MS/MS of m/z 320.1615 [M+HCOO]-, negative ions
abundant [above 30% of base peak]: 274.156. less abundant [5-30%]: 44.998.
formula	C15H21N3O2
fragments	274.156 C15H20N3O2-
smiles	Cc1ncccc1C(=O)NCC(=O)NC1CCCCC1
instrument	Orbitrap ID-X
collision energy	20% (normalized)
